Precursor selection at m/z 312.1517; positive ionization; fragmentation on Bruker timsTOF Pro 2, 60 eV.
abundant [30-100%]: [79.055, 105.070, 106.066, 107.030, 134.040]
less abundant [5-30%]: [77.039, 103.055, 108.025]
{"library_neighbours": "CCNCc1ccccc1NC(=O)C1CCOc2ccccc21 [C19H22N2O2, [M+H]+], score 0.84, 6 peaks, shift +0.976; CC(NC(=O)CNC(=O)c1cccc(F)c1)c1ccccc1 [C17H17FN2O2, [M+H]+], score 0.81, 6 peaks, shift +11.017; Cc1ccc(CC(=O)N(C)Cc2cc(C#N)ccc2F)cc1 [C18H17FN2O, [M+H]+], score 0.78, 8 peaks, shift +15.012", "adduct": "[M+H]+", "formula": "C18H18FN3O", "rdbe": "11", "groups": "amide; tertiary amine; nitrile; benzene ring; aryl fluoride", "smiles": "c1cc(F)c(C#N)cc1CN(C)C(CC(N)=O)c1ccccc1"}
